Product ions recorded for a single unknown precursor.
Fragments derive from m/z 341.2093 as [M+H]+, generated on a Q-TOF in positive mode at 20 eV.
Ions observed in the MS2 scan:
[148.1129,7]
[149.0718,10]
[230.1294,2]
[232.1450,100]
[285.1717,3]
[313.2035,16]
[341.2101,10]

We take [M+H]+, so the intact neutral weighs 341.2093 - 1.0073 = 340.2020 Da.
Mass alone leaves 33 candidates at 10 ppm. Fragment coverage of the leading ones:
C15H25FN6O2 -0.8 ppm, 97%
C16H29N4O2P -2.3 ppm, 85%
C18H24N6O +2.5 ppm, 100%
C13H24F4N6 +6.4 ppm, 88%
Record: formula C18H24N6O; mass accuracy +2.5 ppm; RDBE 10; chosen by fragment support.
Reading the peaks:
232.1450 C13H18N3O+, loss of C5H7N3
149.0718 C8H9N2O+, loss of C10H16N4
Fragment-to-structure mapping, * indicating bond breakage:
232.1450 *CC1CCCN1C(=O)c1cn2c(n1)CCCC2
149.0718 *C(=O)c1cn2c(n1)CCCC2
Spectrum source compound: O=C(c1cn2c(n1)CCCC2)N1CCCC1Cn1cc(C2CC2)nn1, C18H24N6O.
